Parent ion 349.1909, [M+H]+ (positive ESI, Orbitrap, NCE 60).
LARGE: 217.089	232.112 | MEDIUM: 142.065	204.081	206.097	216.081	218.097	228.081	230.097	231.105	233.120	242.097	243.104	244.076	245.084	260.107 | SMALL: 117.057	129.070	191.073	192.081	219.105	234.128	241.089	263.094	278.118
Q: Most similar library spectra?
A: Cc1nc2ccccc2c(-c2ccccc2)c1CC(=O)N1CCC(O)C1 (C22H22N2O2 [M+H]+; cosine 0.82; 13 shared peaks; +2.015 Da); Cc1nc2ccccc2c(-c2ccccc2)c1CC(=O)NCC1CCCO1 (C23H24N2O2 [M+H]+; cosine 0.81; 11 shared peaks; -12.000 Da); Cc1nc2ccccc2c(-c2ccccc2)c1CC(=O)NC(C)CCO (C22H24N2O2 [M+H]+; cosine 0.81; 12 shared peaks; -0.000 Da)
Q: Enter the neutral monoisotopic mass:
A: 348.1838
Q: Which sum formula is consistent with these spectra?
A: C22H24N2O2
Q: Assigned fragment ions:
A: 232.112 C17H14N+, 228.081 C17H10N+, 217.089 C16H11N+
Q: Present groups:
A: carboxylic acid; tertiary amine; benzene ring; pyridine; pyrrolidine
Q: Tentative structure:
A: Cc1ccc(C(=CCN2CCCC2)c2cccc(C=CC(=O)O)n2)cc1
Q: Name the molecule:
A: Acrivastine
